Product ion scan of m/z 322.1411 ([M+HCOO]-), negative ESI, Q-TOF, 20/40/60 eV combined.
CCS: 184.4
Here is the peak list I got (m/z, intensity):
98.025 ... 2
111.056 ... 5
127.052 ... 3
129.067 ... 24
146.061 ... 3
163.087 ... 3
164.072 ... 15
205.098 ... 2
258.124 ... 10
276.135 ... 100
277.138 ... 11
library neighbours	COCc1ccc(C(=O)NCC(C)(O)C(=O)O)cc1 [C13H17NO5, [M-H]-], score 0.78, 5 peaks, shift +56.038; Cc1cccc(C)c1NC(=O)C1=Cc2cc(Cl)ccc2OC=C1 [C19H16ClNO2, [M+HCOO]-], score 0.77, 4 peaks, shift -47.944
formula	C14H19N3O3
precursor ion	C15H20N3O5-
smiles	CN(CC(=O)N1CC(O)CC1C(N)=O)c1ccccc1
